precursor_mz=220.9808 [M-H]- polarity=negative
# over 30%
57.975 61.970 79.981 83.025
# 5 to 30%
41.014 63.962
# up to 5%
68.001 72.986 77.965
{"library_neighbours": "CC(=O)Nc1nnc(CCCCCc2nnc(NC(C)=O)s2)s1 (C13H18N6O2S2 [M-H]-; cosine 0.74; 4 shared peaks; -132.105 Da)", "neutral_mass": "221.9881", "formula": "C4H6N4O3S2", "class": "Organoheterocyclic compounds > Azoles > Thiadiazoles", "name": "acetazolamide", "smiles": "CC(=O)Nc1nnc(S(N)(=O)=O)s1", "instrument": "Orbitrap ID-X", "collision_energy": "NCE 60%"}
